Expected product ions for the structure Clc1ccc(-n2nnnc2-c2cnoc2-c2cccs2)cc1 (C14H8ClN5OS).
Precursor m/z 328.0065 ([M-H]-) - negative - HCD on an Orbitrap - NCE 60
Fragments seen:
Product m/z | rel. int. | assignment
:--- | :--- | :---
42.0092 | 12 | 
65.9979 | 8 | C3NO-
78.0091 | 5 | 
136.9933 | 6 | 
151.0060 | 8 | 
174.9962 | 7 | 
187.9915 | 2 | 
188.9993 | 100 | 
